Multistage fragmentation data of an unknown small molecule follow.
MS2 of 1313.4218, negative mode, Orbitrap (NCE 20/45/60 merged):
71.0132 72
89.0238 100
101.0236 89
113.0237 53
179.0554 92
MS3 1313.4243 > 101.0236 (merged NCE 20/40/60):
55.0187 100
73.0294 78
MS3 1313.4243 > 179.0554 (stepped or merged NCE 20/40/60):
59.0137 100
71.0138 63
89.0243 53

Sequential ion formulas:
C48H81O41- -(C44H76O38)-> C4H5O3-
C48H81O41- -(C42H70O35)-> C6H11O6-
Question: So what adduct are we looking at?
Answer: [M-H]-
Question: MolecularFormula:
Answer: C48H82O41
Question: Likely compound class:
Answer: Organic oxygen compounds / Organooxygen compounds
Question: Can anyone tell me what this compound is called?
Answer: Fructo-oligosaccharide DP8/GF7
Question: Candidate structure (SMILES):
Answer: OCC1OC(OC2(COC3(COC4(COC5(COC6(COC7(COC8(CO)OC(CO)C(O)C8O)OC(CO)C(O)C7O)OC(CO)C(O)C6O)OC(CO)C(O)C5O)OC(CO)C(O)C4O)OC(CO)C(O)C3O)OC(CO)C(O)C2O)C(O)C(O)C1O
